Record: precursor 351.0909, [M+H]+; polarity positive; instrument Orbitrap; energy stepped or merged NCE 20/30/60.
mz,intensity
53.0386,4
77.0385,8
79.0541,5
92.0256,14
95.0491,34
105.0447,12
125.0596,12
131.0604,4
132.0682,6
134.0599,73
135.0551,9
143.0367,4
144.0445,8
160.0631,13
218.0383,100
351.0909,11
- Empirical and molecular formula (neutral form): C18H14N4O2S
- Precursor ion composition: C18H15N4O2S+
- What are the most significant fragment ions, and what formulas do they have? 218.0383 C10H8N3OS+; 134.0599 C8H8NO+; 95.0491 C6H7O+
- Report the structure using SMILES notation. c1ccc2oc(-c3nnc4n3NC(c3ccc(OC)cc3)S4)cc2c1
